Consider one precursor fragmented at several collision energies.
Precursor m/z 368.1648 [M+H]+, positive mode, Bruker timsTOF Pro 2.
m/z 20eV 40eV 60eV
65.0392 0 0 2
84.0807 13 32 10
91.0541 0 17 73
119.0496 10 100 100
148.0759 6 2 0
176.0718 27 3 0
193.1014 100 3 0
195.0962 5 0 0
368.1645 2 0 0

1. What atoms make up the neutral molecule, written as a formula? C17H25N3O4S
2. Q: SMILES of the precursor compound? Cc1ccc(C(=O)NCC(=O)N2CCC(N(C)S(C)(=O)=O)CC2)cc1
